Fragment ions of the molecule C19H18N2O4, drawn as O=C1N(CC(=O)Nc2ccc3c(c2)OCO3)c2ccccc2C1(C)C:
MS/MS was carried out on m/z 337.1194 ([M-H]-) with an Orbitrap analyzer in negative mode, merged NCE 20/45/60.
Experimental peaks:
**intense (> 30 %)** 134.0240 160.0758 337.1191
**moderate (5–30 %)** 145.0524 158.0602 174.0915
**faint (≤ 5 %)** 41.9980 106.0292 132.0082 136.0394 142.0653 144.0809 148.0394 159.0679 162.0189 172.0758
